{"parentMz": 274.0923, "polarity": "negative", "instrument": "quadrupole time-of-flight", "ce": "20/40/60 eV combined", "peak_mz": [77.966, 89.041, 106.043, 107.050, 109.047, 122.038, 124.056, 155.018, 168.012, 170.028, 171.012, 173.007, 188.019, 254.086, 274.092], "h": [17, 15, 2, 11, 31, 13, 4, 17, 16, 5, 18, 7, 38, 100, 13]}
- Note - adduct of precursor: [M-H]-
- Anyone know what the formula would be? C12H18FNO3S
- What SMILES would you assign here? CCCC(O)CNS(=O)(=O)c1ccc(C)cc1F
